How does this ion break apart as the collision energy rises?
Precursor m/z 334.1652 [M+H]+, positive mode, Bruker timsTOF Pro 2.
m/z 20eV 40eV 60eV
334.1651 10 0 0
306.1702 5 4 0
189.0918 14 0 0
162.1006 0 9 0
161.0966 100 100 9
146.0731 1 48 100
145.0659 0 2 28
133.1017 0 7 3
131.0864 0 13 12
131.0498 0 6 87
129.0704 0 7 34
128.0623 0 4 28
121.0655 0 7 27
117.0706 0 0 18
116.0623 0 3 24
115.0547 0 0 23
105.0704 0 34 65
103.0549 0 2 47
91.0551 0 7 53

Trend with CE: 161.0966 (C11H13O+) dominant early, 146.0731 (C10H10O+) dominant late.
{"fragments": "189.0918 C12H13O2+; 161.0966 C11H13O+; 146.0731 C10H10O+; 145.0659 C10H9O+; 131.0864 C10H11+; 131.0498 C9H7O+; 129.0704 C10H9+; 128.0623 C10H8+", "formula": "C18H23NO5", "smiles": "COc1cc(C2(C(=O)N3CCOC(CC(=O)O)C3)CC2)ccc1C", "name": "2-{4-[1-(3-methoxy-4-methylphenyl)cyclopropanecarbonyl]morpholin-2-yl}acetic acid"}
